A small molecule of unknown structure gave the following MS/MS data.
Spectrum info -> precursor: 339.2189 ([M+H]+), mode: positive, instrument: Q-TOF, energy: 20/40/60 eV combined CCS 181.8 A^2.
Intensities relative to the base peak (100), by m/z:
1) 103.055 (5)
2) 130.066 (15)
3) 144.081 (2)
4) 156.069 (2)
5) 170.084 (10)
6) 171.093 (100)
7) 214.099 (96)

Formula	C20H26N4O
Rdbe	10
Smiles	CC(C1CC1)N(C(=O)NC(c1ccccc1)c1nccn1C)C1CC1
Name	3-cyclopropyl-3-(1-cyclopropylethyl)-1-[(1-methyl-1H-imidazol-2-yl)(phenyl)methyl]urea
